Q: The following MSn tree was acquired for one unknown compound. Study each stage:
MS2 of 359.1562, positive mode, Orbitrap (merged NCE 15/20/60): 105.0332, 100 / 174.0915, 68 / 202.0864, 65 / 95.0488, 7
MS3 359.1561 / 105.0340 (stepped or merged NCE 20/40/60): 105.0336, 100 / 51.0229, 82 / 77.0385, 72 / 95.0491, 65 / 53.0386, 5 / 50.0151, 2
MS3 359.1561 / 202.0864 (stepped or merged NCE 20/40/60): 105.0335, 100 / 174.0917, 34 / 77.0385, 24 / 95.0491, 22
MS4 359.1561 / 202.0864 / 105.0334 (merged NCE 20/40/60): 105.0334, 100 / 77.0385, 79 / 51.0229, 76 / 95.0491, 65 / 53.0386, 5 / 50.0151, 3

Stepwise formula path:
C20H21F2N2O2+, minus C13H16F2N2O gives C7H5O+
C20H21F2N2O2+, minus C8H9F2N gives C12H12NO2+, minus C5H7NO gives C7H5O+
Question: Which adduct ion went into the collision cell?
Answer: [M+H]+
Question: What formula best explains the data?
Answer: C20H20F2N2O2
Question: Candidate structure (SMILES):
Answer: O=C(NCCc1c(F)cccc1F)C1CCCN1C(=O)c1ccccc1
